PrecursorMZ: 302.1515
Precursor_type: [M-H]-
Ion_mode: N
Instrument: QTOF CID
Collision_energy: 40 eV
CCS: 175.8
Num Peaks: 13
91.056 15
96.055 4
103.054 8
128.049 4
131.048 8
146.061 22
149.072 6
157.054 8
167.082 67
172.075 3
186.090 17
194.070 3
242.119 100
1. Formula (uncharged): C16H21N3O3
2. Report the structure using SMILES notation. C1C2CCC(O2)C1NC(=O)C(Cc1ccccc1)NC(N)=O
